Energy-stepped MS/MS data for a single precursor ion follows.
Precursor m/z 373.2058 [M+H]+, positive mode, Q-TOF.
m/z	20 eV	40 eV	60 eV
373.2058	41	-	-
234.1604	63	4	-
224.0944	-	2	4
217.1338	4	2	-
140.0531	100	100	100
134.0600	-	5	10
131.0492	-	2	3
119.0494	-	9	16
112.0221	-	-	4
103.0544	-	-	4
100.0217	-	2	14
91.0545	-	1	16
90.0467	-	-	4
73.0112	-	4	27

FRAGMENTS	234.1604 C13H20N3O+, 140.0531 C7H10NS+, 119.0494 C8H7O+, 100.0217 C4H6NS+, 91.0545 C7H7+
FORMULA	C20H28N4OS
SMILES	Cc1cnc(C(C)(C)NC(=O)c2cccc(CN3CCN(C)CC3)c2)s1
